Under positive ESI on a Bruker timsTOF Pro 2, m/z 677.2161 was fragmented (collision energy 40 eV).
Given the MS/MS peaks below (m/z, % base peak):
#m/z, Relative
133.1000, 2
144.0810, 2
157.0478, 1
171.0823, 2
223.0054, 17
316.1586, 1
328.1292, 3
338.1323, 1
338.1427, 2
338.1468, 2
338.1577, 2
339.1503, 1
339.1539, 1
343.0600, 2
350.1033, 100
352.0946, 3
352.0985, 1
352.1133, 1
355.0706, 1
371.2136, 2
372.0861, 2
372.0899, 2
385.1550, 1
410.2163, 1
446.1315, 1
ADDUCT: [2M+Na]+
NEUTRAL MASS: 327.1140
FORMULA: C15H21NO5S
FRAGMENTS: 350.1033 C15H21NNaO5S+
SMILES: CC(C)(C)CN(CC(=O)O)C(=O)c1ccc(S(C)(=O)=O)cc1
